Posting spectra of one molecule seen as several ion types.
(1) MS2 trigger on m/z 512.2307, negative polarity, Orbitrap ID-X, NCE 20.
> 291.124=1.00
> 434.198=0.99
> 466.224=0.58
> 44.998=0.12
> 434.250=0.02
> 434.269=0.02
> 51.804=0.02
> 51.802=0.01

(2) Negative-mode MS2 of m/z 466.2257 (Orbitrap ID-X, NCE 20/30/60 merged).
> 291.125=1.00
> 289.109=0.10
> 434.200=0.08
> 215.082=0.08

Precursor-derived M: 467.2325 from 512.2307 as [M+HCOO]-; 467.2330 from 466.2257 as [M-H]-.
formula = C28H29N5O2
fragments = from the [M-H]- precursor, 434.200 C27H24N5O-; 291.125 C17H15N4O-; 289.109 C17H13N4O-; 215.082 C12H11N2O2-
smiles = COc1nc2c(c(C)nn2-c2ccccc2)c(C)c1CCC(=O)NCCc1c[nH]c2ccccc12
name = N-[2-(1H-INDOL-3-YL)ETHYL]-3-{6-METHOXY-3,4-DIMETHYL-1-PHENYL-1H-PYRAZOLO[3,4-B]PYRIDIN-5-YL}PROPANAMIDE
